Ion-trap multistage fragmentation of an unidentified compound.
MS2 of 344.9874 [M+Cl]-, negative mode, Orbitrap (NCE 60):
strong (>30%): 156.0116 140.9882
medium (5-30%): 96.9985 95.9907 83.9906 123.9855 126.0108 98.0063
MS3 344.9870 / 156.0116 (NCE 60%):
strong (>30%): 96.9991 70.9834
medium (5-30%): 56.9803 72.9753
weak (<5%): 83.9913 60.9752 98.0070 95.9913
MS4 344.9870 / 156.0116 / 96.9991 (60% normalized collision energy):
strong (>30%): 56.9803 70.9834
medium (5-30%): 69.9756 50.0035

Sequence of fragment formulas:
C13H11Cl2N2O3S-, minus C7H5Cl2NO gives C6H6NO2S-, minus C2H3O2 gives C4H3NS-
formula: C13H11ClN2O3S
smiles: COC(=O)c1sccc1NC(=O)Nc1ccc(Cl)cc1
